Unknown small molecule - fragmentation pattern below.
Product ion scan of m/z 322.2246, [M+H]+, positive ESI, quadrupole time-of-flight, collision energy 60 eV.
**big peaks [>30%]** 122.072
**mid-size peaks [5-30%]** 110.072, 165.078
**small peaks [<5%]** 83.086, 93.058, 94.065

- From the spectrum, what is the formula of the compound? C16H27N5O2
- Canonical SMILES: CC(O)CN(C(=O)NCc1nnc2n1CCC2)C1CCCCC1
